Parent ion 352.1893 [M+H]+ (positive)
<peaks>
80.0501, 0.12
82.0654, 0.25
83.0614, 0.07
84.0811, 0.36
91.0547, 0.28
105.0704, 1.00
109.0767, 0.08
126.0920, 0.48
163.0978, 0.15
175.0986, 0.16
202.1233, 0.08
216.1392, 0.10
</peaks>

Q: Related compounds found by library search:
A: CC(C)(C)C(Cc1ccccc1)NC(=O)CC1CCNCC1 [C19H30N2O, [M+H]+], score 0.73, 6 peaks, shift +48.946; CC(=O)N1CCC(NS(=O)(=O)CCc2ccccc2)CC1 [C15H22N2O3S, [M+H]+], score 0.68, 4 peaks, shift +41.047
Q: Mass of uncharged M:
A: 351.1808
Q: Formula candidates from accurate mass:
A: C15H22FN7O2 (+0.3 ppm), C10H25F4N7S (-2.3 ppm), C18H21N7O (+3.6 ppm); 38 CHNOPSFCl formulas within 10 ppm
Q: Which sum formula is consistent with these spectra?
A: C18H21N7O
Q: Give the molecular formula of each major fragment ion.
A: 126.0920 C7H12NO+; 105.0704 C8H9+; 84.0811 C5H10N+
Q: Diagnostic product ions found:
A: 91.0547 = benzyl/tropylium, 84.0811 = tetrahydropyridinium (piperidine type)
Q: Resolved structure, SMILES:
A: O=C(CCc1ccccc1)N1CCC(Nc2ccc3nnnn3n2)CC1
Q: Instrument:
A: Bruker timsTOF Pro 2
Q: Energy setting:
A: 40 eV
Q: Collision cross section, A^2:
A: 179.9
